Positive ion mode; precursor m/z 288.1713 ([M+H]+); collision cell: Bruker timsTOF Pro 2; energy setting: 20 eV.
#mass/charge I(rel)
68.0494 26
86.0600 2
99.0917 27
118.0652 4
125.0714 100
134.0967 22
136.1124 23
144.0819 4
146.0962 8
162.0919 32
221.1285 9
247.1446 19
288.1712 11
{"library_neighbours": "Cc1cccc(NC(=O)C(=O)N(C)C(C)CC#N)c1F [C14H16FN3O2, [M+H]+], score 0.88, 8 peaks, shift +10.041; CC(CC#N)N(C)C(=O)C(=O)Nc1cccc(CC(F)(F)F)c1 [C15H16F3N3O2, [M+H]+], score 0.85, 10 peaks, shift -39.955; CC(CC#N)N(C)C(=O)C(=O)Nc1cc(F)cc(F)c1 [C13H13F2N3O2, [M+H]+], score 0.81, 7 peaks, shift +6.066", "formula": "C16H21N3O2", "fragments": "162.0919 C10H12NO+; 125.0714 C6H9N2O+; 99.0917 C5H11N2+", "smiles": "CCCc1ccccc1NC(=O)C(=O)N(C)C(C)CC#N", "name": "N-(1-cyanopropan-2-yl)-N-methyl-N'-(2-propylphenyl)ethanediamide"}
